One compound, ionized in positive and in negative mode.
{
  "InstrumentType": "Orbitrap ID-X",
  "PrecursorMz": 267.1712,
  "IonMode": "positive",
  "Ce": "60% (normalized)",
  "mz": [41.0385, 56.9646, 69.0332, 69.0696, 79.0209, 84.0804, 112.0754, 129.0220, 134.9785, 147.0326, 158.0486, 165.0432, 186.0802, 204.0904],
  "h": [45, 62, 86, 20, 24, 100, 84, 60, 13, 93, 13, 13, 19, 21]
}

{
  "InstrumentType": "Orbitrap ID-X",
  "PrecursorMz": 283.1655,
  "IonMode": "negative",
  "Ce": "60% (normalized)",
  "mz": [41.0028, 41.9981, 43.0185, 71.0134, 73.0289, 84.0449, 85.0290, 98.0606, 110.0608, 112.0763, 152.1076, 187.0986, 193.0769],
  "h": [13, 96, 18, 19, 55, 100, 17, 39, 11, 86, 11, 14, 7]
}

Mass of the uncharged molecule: 284.1745 from 267.1712 as [M+H-H2O]+; 284.1728 from 283.1655 as [M-H]-.
FORMULA	C14H24N2O4
FRAGMENTS	from the [M+H-H2O]+ precursor, 204.0904 C11H12N2O2+; 186.0802 C11H10N2O+; 147.0326 C8H5NO2+; 41.0385 C3H5+
SMILES	CC(O)(CO)CNC(=O)C1CCCN(C(=O)C2CC2)C1
